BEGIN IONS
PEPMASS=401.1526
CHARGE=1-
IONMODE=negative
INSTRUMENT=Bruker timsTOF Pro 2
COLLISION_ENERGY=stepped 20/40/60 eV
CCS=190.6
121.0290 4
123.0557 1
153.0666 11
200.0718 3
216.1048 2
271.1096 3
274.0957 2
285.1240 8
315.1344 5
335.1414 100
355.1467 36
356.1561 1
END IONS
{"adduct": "[M+HCOO]-", "candidate_formulas": "C17H22F2N2O4 (-1.0 ppm), C13H24N8S2 (-6.0 ppm), C10H25ClN8O2S (+9.6 ppm); 70 CHNOPSFCl formulas within 10 ppm", "formula": "C17H22F2N2O4", "neutral_losses": "CH2O2 (formic acid from the adduct) to 355.1467", "smiles": "O=C(NCc1ccc2c(c1)OCCCO2)C1COCCN1CC(F)F", "name": "4-(2,2-difluoroethyl)-N-[(3,4-dihydro-2H-1,5-benzodioxepin-7-yl)methyl]morpholine-3-carboxamide"}
